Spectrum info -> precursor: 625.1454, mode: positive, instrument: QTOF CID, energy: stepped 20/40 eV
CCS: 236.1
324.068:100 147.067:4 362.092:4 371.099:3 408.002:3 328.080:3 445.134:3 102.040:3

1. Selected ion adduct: [2M+Na]+
2. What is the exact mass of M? 301.0784
3. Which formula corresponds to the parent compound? C13H16FNO4S
4. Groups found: carboxylic acid, sulfonamide, benzene ring, aryl fluoride
5. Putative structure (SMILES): c1cc(F)cc(S(=O)(=O)N(CC(=O)O)CC2CC2)c1C
6. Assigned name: 2-[N-(cyclopropylmethyl)-5-fluoro-2-methylbenzenesulfonamido]acetic acid
